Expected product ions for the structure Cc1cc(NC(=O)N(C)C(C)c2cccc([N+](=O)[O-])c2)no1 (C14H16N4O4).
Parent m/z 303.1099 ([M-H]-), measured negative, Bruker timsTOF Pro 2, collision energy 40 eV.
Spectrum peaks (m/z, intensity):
82.0305;100,
92.0269;52,
96.0328;89,
97.0399;69,
122.0247;79,
175.0509;42,
228.0756;38,
245.0662;45
